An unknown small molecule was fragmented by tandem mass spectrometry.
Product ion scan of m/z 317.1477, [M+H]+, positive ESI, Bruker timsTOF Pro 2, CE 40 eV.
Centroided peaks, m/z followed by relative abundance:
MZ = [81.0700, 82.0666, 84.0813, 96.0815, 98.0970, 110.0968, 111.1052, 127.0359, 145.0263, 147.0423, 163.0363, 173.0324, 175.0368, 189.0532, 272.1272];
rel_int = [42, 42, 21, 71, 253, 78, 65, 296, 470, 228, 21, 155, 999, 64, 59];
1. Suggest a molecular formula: C15H19F3N2O2
2. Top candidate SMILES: NC1CCN(C(=O)COc2cccc(C(F)(F)F)c2)C(C)C1
